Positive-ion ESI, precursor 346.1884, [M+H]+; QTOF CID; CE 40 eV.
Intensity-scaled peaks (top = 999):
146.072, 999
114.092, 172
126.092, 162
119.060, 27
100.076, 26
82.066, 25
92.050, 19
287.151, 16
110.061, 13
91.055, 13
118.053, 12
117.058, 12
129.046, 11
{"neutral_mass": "345.1801", "precursor_ion": "C17H24N5O3+", "fragments": "146.072 C8H8N3+; 126.092 C7H12NO+; 114.092 C6H12NO+", "formula": "C17H23N5O3", "rdbe": "9", "groups": "amide; methoxy; pyridine; pyrrolidine; pyrazole", "smiles": "N1(C(=O)Cn2nc(C)c3cccnc32)CCCC1(COC)C(=O)NC", "name": "2-(methoxymethyl)-N-methyl-1-(2-{3-methyl-1H-pyrazolo[3,4-b]pyridin-1-yl}acetyl)pyrrolidine-2-carboxamide"}
